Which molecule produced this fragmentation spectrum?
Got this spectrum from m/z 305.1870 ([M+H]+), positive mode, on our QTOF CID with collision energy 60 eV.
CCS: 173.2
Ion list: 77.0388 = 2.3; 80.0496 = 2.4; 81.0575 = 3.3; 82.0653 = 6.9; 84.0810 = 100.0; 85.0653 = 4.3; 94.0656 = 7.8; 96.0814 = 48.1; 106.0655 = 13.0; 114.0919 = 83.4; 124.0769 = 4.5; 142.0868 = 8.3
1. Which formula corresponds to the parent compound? C17H24N2O3
2. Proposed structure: CC(C)N(C(=O)CN1CCCC1(C)C(=O)O)c1ccccc1
3. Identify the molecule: 2-methyl-1-{[phenyl(propan-2-yl)carbamoyl]methyl}pyrrolidine-2-carboxylic acid
